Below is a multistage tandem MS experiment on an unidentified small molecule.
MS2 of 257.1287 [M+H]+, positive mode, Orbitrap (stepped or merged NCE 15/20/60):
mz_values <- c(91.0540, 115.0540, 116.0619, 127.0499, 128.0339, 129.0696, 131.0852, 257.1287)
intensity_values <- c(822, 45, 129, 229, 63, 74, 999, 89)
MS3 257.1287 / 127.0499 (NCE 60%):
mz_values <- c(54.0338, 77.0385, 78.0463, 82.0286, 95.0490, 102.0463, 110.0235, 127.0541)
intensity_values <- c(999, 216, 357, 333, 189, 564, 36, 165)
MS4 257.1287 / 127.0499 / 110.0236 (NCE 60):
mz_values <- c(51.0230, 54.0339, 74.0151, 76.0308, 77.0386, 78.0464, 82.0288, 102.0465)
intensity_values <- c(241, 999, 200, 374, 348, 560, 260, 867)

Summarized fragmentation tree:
C15H17N2O2+, minus C10H10 gives C5H7N2O2+, minus H3N gives C5H4NO2+
1. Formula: C15H16N2O2
2. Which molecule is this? 2-methyl-N-[(1r,3r)-3-phenylcyclobutyl]-1,3-oxazole-4-carboxamide
3. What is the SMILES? O=C(NC1CC(c2ccccc2)C1)c1coc(C)n1
